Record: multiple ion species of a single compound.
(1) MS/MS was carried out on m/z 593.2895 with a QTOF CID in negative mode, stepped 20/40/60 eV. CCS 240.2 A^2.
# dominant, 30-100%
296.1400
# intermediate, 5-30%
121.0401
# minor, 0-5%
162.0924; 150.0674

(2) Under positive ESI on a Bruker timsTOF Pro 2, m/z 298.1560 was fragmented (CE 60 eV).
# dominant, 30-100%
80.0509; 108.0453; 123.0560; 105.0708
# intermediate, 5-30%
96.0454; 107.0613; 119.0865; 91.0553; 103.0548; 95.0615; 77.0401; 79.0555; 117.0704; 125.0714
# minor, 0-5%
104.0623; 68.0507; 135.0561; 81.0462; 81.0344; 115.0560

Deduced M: 297.1484 from 593.2895 as [2M-H]-, 297.1487 from 298.1560 as [M+H]+.
Q: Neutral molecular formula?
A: C17H19N3O2
Q: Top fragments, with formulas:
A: from the [M+H]+ precursor, 123.0560 C6H7N2O+, 108.0453 C6H6NO+, 105.0708 C8H9+, 96.0454 C5H6NO+, 80.0509 C5H6N+
Q: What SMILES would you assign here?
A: Cc1ccccc1CCC(=O)N1CCc2nc[nH]c(=O)c2C1
